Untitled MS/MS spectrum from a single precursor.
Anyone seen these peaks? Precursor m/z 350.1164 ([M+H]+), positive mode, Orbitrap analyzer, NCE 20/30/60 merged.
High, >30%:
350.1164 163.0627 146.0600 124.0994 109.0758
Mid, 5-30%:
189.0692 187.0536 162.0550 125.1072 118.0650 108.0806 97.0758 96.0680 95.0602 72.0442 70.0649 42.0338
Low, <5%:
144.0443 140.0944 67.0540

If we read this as [M+H]+, the neutral should be 350.1164 - 1.0073 = 349.1091 Da.
Of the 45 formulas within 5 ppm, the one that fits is C16H19N3O4S (-1.4 ppm, RDBE 9).
How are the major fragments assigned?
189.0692 C7H13N2O2S+, loss of C9H7NO2
163.0627 C9H9NO2+, loss of C7H11N2O2S
146.0600 C9H8NO+, loss of C7H12N2O3S
124.0994 C7H12N2+, loss of C9H8NO4S
109.0758 C6H9N2+, loss of C10H11NO4S
Identified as CCn1nc(C)c(S(=O)(=O)N2CCc3cc(C(=O)O)ccc32)c1C (molecular formula C16H19N3O4S).
